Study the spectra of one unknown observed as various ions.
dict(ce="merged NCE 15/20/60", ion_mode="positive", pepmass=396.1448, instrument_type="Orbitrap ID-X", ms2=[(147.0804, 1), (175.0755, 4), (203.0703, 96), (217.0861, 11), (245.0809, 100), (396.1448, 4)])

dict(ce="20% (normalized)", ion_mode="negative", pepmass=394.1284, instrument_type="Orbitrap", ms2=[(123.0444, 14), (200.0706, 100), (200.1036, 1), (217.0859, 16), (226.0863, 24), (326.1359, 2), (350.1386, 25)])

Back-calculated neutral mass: 395.1375 from 396.1448 as [M+H]+; 395.1357 from 394.1284 as [M-H]-.
Which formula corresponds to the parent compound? C22H21NO6. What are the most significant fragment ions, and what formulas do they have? from the [M+H]+ precursor, 245.0809 C14H13O4+, 217.0861 C13H13O3+, 203.0703 C12H11O3+, 175.0755 C11H11O2+. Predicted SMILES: COc1ccc2c(C)c(CCC(=O)NC(C(=O)O)c3ccccc3)c(=O)oc2c1. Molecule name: 2-[3-(7-METHOXY-4-METHYL-2-OXO-2H-CHROMEN-3-YL)PROPANAMIDO]-2-PHENYLACETIC ACID.
